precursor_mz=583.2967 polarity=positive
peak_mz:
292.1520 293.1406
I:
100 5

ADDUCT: [2M+H]+
FORMULA: C12H17N7O2
FRAGMENTS: 292.1520 C12H18N7O2+
INSTRUMENT: Bruker timsTOF Pro 2
COLLISION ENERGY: 20 eV
CCS: 242.9
